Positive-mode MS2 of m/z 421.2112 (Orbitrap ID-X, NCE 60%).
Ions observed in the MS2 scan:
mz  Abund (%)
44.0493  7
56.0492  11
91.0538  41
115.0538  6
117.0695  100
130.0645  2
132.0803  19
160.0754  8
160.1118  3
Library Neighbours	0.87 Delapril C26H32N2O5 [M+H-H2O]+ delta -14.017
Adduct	[M+H-H2O]+
Neutral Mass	438.2155
Candidate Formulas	C25H30N2O5 (-2.2 ppm), C17H31FN4O8 (+4.3 ppm), C20H33ClF6O (+4.7 ppm); 69 CHNOPSFCl formulas within 5 ppm
Formula	C25H30N2O5
Class	Carboxylic acids and derivatives / Amino acids, peptides, and analogues
Smiles	CCOC(=O)C(CCc1ccccc1)NC(C)C(=O)N1Cc2ccccc2CC1C(=O)O
Name	quinapril
